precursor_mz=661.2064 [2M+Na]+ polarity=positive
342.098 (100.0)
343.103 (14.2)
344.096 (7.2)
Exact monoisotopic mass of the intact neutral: 319.1088. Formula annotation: C16H18ClN3O2. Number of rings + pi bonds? 9. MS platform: Bruker timsTOF Pro 2. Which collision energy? 40 eV. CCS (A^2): 249.8.
